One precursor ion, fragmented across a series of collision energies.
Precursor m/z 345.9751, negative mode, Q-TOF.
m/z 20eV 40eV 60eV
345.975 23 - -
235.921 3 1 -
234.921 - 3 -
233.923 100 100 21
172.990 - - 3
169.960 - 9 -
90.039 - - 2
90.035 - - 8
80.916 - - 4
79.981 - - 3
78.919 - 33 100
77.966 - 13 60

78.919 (Br-) becomes the base peak at high energy, while 233.923 (C6H5BrNO2S-) holds that role at low energy.
1. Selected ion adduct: [M-H]-
2. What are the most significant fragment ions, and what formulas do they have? 233.923 C6H5BrNO2S-, 78.919 Br-, 77.966 NO2S-
3. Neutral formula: C12H14BrNO4S
4. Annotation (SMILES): O=C(O)CC(NS(=O)(=O)c1ccccc1Br)C1CC1
